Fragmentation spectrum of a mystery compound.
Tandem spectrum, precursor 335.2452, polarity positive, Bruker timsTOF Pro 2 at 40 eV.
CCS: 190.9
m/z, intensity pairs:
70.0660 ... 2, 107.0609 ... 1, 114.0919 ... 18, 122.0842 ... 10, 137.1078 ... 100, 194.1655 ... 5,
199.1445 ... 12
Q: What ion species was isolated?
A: [M+H]+
Q: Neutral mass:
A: 334.2369
Q: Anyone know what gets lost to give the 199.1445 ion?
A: C8H12N2
Q: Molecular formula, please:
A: C18H30N4O2
Q: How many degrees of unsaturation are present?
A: 6
Q: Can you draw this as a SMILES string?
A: CN(Cc1cc(C(C)(C)C)[nH]n1)C1CCN(C2CCOCC2)C1=O
